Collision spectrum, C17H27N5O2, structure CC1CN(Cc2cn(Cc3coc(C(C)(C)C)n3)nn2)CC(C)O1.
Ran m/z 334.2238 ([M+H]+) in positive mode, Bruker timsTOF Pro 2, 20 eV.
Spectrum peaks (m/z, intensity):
112.076(5%) C6H10NO+; 124.100(8%); 128.108(4%) C7H14NO+; 138.092(23%) C8H12NO+; 167.118(4%);
168.126(14%); 191.118(13%); 306.218(22%); 334.225(100%) C17H28N5O2+
CCS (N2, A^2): 191.8
